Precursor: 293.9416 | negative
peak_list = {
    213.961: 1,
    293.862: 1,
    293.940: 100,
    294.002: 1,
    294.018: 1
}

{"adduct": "[M-H]-", "formula": "C7H6ClN3O4S2", "precursor_ion": "C7H5ClN3O4S2-", "instrument": "Orbitrap ID-X", "collision_energy": "NCE 20"}
